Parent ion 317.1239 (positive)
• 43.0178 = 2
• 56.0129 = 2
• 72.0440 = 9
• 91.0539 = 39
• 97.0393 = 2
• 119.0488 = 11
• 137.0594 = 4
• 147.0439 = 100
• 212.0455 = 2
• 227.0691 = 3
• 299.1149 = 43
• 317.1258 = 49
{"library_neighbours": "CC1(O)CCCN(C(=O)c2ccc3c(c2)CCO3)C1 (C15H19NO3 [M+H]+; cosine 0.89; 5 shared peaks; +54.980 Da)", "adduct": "[M+H]+", "candidate_formulas": "C13H18F2N4OS (-1.0 ppm), C9H17N8O3P (+1.6 ppm), C15H16N4O4 (-1.7 ppm), C10H25ClN4OS2 (+2.5 ppm), C8H21FN6O2S2 (+4.7 ppm); 25 CHNOPSFCl formulas within 5 ppm", "formula": "C15H16N4O4", "fragments": "299.1149 C15H15N4O3+, 147.0439 C9H7O2+, 119.0488 C8H7O+, 91.0539 C7H7+", "groups": "amide; ketone; methoxy; benzene ring", "smiles": "COc1nc(CNC(=O)c2ccc(C(C)=O)cc2)nc(OC)n1", "instrument": "Orbitrap ID-X", "collision_energy": "merged NCE 20/30/60"}
